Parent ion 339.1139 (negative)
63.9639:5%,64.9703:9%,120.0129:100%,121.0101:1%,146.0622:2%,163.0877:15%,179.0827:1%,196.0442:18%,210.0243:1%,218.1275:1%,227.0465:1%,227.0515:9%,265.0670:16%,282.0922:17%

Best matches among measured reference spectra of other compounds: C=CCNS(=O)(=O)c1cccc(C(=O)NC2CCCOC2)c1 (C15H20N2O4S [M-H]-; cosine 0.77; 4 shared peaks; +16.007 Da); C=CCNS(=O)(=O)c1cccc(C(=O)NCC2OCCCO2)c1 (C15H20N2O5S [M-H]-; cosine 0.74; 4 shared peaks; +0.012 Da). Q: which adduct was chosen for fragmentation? [M-H]-. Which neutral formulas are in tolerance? C12H14F2N8O2 (+1.2 ppm), C14H20N4O4S (+1.9 ppm), C16H21ClN2O4 (+6.4 ppm); 71 CHNOPSFCl formulas within 10 ppm. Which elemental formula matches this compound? C14H20N4O4S. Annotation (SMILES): CNC(=O)NCCNC(=O)c1cccc(S(=O)(=O)NCC=C)c1. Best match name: N-{2-[(methylcarbamoyl)amino]ethyl}-3-[(prop-2-en-1-yl)sulfamoyl]benzamide. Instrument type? Bruker timsTOF Pro 2. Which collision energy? 40 eV. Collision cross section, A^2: 171.3.
